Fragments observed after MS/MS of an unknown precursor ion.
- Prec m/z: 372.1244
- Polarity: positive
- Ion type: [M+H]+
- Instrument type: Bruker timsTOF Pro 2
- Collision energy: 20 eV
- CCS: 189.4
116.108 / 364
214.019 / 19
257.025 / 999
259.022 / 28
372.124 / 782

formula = C17H23Cl2N3O2
groups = alcohol, aniline nitrogen, urea, benzene ring, pyrrolidine, aryl chloride
smiles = CC(C)(O)C1CN(C(=O)NC2CCN(c3ccc(Cl)cc3Cl)C2)C1
name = N-[1-(2,4-dichlorophenyl)pyrrolidin-3-yl]-3-(2-hydroxypropan-2-yl)azetidine-1-carboxamide
